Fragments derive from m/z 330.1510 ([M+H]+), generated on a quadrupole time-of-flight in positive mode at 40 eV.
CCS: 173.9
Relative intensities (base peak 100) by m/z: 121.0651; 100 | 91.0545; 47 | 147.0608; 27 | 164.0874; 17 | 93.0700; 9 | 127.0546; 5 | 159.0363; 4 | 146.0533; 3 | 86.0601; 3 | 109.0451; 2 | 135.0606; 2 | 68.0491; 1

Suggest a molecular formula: C19H20FNO3
Structurally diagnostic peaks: 91.0545 = benzyl/tropylium
What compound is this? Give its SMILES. COc1ccccc1CC(=O)N1CC(O)CC1c1ccc(F)cc1
